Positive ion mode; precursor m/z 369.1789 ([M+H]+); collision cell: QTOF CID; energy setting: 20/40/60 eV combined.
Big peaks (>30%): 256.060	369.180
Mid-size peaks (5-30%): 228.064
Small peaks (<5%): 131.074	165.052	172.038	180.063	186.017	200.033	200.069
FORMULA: C19H23F3N2O2
SMILES: CC1(C)CCCN(C(=O)c2cc(N3CCCC3=O)cc(C(F)(F)F)c2)C1
